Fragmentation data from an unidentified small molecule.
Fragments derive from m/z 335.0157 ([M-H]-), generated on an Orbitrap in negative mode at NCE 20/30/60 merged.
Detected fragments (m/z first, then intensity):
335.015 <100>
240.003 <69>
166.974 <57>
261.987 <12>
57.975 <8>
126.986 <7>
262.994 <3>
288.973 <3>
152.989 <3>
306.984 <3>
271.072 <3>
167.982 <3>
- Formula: C14H12N2O4S2
- Putative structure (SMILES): CCOC(=O)c1sc(NC(=O)c2ccco2)c(SC#N)c1C
